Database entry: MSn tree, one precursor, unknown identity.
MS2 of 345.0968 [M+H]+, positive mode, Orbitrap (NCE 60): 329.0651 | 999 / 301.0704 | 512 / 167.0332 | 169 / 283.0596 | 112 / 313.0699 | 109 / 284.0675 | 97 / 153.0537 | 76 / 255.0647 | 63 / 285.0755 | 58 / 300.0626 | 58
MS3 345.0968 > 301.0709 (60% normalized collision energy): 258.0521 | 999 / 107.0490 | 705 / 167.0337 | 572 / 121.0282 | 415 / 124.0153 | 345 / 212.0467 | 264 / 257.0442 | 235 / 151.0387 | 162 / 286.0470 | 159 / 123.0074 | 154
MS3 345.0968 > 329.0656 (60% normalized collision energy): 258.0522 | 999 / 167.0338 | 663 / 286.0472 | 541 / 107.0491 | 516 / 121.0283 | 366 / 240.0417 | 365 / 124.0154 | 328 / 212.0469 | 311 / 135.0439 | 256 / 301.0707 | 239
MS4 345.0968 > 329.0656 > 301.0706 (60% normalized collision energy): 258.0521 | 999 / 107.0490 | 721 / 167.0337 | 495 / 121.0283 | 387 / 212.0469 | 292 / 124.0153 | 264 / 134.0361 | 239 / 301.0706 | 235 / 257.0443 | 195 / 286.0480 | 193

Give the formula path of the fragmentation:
C18H17O7+ -(C2H4O)-> C16H13O6+
C18H17O7+ -(CH4)-> C17H13O7+ -(CO)-> C16H13O6+
Top-ranked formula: C18H16O7
Pathway, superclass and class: Shikimates and Phenylpropanoids > Flavonoids > Flavonols
Can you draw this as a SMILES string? COc1cc(O)c2c(=O)c(O)c(-c3ccc(OC)c(OC)c3)oc2c1
Any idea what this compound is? Quercetin 3',4',7-trimethyl ether
What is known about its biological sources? Dasiphora fruticosa
